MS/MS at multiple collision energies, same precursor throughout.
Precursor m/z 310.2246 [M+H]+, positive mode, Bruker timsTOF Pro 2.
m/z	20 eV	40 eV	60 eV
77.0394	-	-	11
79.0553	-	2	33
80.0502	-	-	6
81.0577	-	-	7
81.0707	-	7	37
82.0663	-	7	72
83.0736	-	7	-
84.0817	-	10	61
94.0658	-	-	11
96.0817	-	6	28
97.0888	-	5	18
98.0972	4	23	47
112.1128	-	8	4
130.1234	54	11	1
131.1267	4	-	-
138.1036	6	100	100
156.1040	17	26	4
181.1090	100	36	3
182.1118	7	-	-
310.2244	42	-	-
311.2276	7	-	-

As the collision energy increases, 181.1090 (C8H13N4O+) gives way to 138.1036 (C7H12N3+) as the dominant ion.
- Peak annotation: 181.1090 C8H13N4O+, 156.1040 C8H14NO2+, 138.1036 C7H12N3+, 130.1234 C7H16NO+, 98.0972 C6H12N+, 97.0888 C6H11N+, 96.0817 C6H10N+, 94.0658 C6H8N+
- What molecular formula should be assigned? C15H27N5O2
- Please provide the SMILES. COC1CCN(C(=O)NCc2n[nH]c(C(C)(C)C)n2)CC1C
